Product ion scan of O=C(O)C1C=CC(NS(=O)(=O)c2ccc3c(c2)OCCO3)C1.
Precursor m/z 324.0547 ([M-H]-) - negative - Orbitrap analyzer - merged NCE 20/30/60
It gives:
strong (>30%): 214.0175 122.0245
medium (5-30%): 324.0544 94.0295
weak (<5%): 185.9866
